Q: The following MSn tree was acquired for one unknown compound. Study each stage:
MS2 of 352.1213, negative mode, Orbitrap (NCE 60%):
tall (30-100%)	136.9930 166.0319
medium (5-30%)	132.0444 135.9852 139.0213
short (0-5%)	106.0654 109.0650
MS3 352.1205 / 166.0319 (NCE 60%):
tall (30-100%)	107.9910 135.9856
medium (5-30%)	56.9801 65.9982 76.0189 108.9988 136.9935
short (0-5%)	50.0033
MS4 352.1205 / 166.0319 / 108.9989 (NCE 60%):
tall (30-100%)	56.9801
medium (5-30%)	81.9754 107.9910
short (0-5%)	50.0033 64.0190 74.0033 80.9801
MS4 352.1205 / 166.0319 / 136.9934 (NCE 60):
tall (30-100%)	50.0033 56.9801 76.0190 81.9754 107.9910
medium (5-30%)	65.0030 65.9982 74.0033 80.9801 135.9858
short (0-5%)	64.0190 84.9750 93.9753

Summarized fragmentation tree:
C17H22NO5S-, minus C9H14O4 gives C8H8NOS-, minus C3H5O gives C5H3NS-
C17H22NO5S-, minus C9H14O4 gives C8H8NOS-, minus C2H5 gives C6H3NOS-
1. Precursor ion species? [M-H]-
2. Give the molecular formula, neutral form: C17H23NO5S
3. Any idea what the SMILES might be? CCCc1cc(C(=O)OC)c(NC(=O)C2CCCCC2C(=O)O)s1
4. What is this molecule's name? 2-({[3-(methoxycarbonyl)-5-propylthien-2-yl]amino}carbonyl)cyclohexanecarboxylic acid
